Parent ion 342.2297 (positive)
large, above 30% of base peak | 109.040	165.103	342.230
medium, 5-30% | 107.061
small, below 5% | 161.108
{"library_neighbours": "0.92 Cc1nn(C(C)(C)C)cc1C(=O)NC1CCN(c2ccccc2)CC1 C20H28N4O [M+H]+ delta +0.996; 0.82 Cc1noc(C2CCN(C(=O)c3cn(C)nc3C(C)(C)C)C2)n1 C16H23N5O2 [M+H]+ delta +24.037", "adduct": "[M+H]+", "neutral_mass": "341.2216", "candidate_formulas": "C11H29ClFN9 (+1.7 ppm), C19H27N5O (+2.5 ppm), C14H27F4N5 (+6.3 ppm), C13H32ClN5O3 (+9.0 ppm), C12H32N5O4P (+9.5 ppm); 17 CHNOPSFCl formulas within 10 ppm", "formula": "C19H27N5O", "fragments": "165.103 C9H13N2O+, 109.040 C5H5N2O+, 107.061 C6H7N2+", "smiles": "CCCCn1cc(C(=O)NC2CCN(c3ccccn3)CC2)c(C)n1", "instrument": "Bruker timsTOF Pro 2", "collision_energy": "20/40/60 eV combined", "ccs": "191.9"}
